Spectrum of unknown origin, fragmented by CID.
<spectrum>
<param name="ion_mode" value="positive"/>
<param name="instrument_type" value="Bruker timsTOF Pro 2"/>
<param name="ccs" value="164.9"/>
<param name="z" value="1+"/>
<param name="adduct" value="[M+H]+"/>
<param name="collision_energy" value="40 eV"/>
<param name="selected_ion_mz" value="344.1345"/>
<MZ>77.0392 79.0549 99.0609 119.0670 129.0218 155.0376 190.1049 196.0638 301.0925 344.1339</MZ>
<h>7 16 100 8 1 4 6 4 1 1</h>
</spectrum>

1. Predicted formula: C16H20ClF2N3O
2. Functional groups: amide, aniline nitrogen, pyridine, piperazine, aryl chloride
3. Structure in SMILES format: O=C(N1CCN(c2ncccc2Cl)CC1)C1(C(F)F)CCCC1
